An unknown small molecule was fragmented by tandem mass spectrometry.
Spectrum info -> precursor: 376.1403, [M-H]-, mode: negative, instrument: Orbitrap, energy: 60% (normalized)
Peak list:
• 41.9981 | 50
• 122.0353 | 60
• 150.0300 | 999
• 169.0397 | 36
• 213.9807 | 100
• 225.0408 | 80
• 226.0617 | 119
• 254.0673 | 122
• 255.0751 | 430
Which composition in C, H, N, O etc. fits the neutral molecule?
C20H19N5O3
SMILES:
O=c1c2c(Nc3ccccc3)[nH]nc2n(Cc2ccc(OC)cc2)c(=O)n1C
